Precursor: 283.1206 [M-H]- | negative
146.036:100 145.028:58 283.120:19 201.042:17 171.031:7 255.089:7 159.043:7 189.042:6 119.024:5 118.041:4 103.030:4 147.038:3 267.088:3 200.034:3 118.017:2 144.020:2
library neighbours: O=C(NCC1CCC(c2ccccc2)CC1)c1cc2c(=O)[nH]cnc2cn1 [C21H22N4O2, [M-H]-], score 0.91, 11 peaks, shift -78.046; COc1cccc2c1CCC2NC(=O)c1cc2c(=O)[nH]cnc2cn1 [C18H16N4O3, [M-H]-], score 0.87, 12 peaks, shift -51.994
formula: C15H16N4O2
fragments: 201.042 C9H5N4O2-, 171.031 C8H3N4O-, 146.036 C7H4N3O-
smiles: O=C(NCC1(C2CC2)CC1)c1cc2c(=O)[nH]cnc2cn1
instrument: Bruker timsTOF Pro 2
collision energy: 40 eV
ccs: 172.9
